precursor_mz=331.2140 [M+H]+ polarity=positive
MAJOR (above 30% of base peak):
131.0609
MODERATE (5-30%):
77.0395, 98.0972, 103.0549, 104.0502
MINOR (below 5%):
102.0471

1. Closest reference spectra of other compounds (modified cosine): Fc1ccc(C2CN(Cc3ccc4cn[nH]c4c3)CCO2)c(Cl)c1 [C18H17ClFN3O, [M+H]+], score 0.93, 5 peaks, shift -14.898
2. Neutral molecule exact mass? 330.2056
3. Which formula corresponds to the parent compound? C18H26N4O2
4. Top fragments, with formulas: 131.0609 C8H7N2+; 98.0972 C6H12N+; 77.0395 C6H5+
5. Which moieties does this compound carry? tertiary amine, carbamate, benzene ring, piperidine, pyrazole
6. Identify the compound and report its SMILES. CC(C)NC(=O)OCC1CCCCN1Cc1ccc2cn[nH]c2c1
7. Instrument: Bruker timsTOF Pro 2
8. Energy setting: 60 eV
9. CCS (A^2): 182.1
